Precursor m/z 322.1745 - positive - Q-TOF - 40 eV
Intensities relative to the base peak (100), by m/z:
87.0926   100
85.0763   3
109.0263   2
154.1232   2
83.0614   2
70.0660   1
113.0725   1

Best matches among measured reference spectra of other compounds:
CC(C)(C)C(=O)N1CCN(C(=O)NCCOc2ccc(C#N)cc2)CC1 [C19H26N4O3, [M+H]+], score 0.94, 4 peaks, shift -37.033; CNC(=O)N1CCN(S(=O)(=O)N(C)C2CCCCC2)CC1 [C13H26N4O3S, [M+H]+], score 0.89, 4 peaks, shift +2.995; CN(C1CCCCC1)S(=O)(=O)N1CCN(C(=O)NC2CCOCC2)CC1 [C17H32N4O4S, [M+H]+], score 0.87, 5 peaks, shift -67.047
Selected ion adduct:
[M+H]+
Give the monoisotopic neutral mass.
321.1664
Elemental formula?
C14H22F3N3O2
Assign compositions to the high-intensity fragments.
87.0926 C4H11N2+
Detected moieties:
amide; urea; piperazine; trifluoromethyl
Translate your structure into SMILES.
CC(C)(C)C(=O)N1CCN(C(=O)NC2(C(F)(F)F)CC2)CC1
